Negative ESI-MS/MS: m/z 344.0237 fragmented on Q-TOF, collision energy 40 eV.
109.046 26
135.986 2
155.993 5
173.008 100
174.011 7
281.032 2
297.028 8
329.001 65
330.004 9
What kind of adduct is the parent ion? [M-H]-. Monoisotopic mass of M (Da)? 345.0305. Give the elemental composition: C14H13F2NO3S2. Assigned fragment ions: 329.001 C13H9F2NO3S2-, 173.008 C7H6FO2S-, 155.993 C6H3FNOS-, 109.046 C7H6F-. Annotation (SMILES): Cc1cc(S(=O)(=O)Nc2ccc(S(C)=O)c(F)c2)ccc1F. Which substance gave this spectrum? 4-fluoro-N-(3-fluoro-4-methanesulfinylphenyl)-3-methylbenzene-1-sulfonamide.
